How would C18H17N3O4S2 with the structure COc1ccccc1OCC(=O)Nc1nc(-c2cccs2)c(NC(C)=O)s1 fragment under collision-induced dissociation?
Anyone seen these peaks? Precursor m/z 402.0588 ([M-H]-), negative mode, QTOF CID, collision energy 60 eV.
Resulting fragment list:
mzs: [108.0220, 123.0445, 132.0322, 161.0056, 187.9916, 193.9855, 194.9929, 220.9718]
intensities: [96, 20, 8, 100, 5, 25, 64, 8]
CCS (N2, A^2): 197.8
